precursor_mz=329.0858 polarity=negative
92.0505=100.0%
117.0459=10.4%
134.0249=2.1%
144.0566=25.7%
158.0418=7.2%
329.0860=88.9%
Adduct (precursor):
[M-H]-
State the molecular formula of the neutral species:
C16H12F2N4O2
Assigned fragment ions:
158.0418 C7H6F2NO-; 144.0566 C8H6N3-; 92.0505 C6H6N-
Proposed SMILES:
O=C(Nc1ccc(OC(F)F)cc1)c1cnn(-c2ccccc2)n1
MS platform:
Bruker timsTOF Pro 2
Energy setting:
20 eV
CCS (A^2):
179.3
